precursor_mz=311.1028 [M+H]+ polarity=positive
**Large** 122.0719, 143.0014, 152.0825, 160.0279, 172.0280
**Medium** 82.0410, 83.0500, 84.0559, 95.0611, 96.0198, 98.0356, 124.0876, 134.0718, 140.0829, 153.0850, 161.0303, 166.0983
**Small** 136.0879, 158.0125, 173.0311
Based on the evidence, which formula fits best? C12H15ClN6O2. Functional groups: methoxy, pyrimidine, aryl chloride. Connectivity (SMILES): COc1ncc(Cl)c(NCC2CCOC2c2ncn[nH]2)n1. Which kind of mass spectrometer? Bruker timsTOF Pro 2. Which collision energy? 40 eV. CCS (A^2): 166.3.
